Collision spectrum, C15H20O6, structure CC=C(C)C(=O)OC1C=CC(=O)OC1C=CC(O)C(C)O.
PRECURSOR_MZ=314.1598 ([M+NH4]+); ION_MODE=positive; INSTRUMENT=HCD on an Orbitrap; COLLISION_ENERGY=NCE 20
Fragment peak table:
m/z	Rel. Int.	label
55.0541	6	C4H7+
79.0540	4	C6H7+
81.0696	5	C6H9+
83.0489	82	C5H7O+
91.0539	3	C7H7+
95.0489	100	C6H7O+
97.0282	3	C5H5O2+
101.0595	13	C5H9O2+
107.0489	32	C7H7O+
119.0490	50	C8H7O+
125.0594	3	C7H9O2+
133.0647	7	C9H9O+
135.0439	50	C8H7O2+
137.0597	52	C8H9O2+
151.0754	13	C9H11O2+
153.0546	7	C8H9O3+
161.0597	16	C10H9O2+
179.0705	49	C10H11O3+
279.1236	8	C15H19O5+
